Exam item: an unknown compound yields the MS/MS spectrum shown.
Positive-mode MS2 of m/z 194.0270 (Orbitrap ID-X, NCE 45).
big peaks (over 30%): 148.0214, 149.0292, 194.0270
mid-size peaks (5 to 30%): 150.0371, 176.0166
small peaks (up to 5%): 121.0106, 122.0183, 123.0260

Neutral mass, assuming [M+H]+: 194.0270 - 1.0073 = 193.0197 Da.
Formula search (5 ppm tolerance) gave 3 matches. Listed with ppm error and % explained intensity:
C9H7NO2S -0.1 ppm, 100%
C7HF2N5 -1.4 ppm, 0%
C4H8ClN5S +4.3 ppm, 0%
C9H7NO2S explains m/z 149.0292 as C8H7NS+, a fragment for which C7HF2N5 has no subformula.
Of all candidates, C9H7NO2S explains the product ions best (-0.1 ppm, RDBE 7).
Observed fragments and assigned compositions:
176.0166 C9H6NOS+, loss of water (H2O)
150.0371 C8H8NS+, loss of carbon dioxide (CO2)
149.0292 C8H7NS+, loss of CHO2
148.0214 C8H6NS+, loss of formic acid (or H2O + CO) (CH2O2)
Q: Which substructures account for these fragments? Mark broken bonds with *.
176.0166 *C(=O)Cc1ccc2ncsc2c1
150.0371 *Cc1ccc2ncsc2c1
149.0292 *Cc1ccc2ncsc2c1
148.0214 *Cc1ccc2ncsc2c1
Spectrum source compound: O=C(O)Cc1ccc2ncsc2c1, C9H7NO2S.
Alternative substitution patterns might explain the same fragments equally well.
